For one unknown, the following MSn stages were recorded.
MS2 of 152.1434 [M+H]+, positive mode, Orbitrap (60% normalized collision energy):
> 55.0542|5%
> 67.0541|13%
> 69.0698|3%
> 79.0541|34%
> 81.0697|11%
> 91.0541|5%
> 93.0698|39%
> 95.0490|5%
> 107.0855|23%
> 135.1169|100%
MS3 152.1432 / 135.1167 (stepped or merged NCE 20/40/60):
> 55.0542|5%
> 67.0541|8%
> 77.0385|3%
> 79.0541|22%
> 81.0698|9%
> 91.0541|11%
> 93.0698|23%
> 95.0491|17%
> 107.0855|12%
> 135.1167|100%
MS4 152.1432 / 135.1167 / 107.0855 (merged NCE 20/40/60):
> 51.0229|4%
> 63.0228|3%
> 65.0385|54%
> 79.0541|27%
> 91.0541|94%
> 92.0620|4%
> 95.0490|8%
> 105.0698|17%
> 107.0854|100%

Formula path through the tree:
C10H18N+, minus H3N gives C10H15+, minus C2H4 gives C8H11+
- Which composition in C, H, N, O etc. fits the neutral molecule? C10H17N
- Which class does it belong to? Organonitrogen compounds / Amines
- Structure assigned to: amantadine
- Best-matching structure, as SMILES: NC12CC3CC(CC(C3)C1)C2
